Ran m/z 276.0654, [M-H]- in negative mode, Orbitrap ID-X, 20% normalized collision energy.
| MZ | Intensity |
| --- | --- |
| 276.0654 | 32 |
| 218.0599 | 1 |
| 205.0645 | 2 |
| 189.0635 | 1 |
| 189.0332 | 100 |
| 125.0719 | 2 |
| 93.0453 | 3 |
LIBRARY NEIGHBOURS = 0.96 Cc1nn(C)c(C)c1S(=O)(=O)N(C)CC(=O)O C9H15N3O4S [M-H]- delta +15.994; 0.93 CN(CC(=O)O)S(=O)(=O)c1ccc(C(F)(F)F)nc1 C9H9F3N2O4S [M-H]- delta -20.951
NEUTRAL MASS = 277.0732
CANDIDATE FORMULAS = C10H8FN7O2 (+1.2 ppm), C12H12ClN5O (-1.3 ppm), C9H15N3O5S (-2.0 ppm), C10H16FN3OS2 (+2.9 ppm), C17H11NO3 (-4.4 ppm); 22 CHNOPSFCl formulas within 5 ppm
FORMULA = C9H15N3O5S
GROUPS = carboxylic acid; methoxy; sulfonamide; pyrazole
SMILES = COCCn1cc(S(=O)(=O)N(C)CC(=O)O)cn1
